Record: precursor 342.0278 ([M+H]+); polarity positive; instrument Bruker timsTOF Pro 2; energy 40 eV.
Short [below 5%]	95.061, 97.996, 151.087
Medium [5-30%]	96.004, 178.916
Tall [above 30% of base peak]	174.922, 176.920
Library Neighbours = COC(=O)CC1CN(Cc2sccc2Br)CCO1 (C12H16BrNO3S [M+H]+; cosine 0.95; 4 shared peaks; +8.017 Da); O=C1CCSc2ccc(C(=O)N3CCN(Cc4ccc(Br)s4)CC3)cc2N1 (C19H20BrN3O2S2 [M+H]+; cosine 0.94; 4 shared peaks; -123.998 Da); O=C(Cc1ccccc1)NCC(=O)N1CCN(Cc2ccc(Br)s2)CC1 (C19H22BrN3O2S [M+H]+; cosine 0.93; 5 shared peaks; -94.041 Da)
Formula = C13H16BrN3OS
Fragments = 174.922 C5H4BrS+, 96.004 C5H4S+
Smiles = c1cc(CNC2CCOC2c2nccn2C)sc1Br
